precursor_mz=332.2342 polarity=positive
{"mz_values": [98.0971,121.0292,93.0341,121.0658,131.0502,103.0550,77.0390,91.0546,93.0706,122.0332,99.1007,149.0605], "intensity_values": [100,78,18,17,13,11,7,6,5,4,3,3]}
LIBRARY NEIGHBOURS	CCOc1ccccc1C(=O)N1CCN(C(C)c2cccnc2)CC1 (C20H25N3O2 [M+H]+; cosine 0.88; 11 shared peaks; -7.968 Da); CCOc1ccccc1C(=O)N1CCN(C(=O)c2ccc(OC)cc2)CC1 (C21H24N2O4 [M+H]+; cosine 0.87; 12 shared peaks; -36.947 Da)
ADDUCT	[M+H]+
FORMULA	C19H29N3O2
FRAGMENTS	131.0502 C9H7O+, 121.0658 C8H9O+, 121.0292 C7H5O2+, 98.0971 C6H12N+, 93.0341 C6H5O+
SMILES	CCOc1ccccc1C(=O)N1CCN(CC2CCNCC2)CC1
INSTRUMENT	Bruker timsTOF Pro 2
COLLISION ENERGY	60 eV
CCS	173.2
